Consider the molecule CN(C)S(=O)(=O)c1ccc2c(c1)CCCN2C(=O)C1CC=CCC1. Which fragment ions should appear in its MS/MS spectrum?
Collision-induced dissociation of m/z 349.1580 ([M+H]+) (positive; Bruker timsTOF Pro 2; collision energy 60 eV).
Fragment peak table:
MODERATE, 5-30%:
77.040	104.051
INTENSE, >30%:
79.056	81.071	117.058	130.066	132.045	132.082	133.089	158.061	159.068	186.092
